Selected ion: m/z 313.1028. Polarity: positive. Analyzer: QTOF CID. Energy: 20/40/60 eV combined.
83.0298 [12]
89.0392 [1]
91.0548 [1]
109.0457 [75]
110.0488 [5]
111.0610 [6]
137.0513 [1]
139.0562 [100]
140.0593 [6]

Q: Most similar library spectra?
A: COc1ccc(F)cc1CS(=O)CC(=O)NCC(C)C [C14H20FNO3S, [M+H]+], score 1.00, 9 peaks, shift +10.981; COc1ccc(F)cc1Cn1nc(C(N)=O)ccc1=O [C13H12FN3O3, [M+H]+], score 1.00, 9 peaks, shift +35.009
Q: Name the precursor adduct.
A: [M+H]+
Q: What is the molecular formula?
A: C14H17FN2O3S
Q: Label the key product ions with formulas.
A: 139.0562 C8H8FO+, 109.0457 C7H6F+, 83.0298 C5H4F+
Q: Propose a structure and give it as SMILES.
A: C=CCNC(=O)NC(=O)CSCc1cc(F)ccc1OC
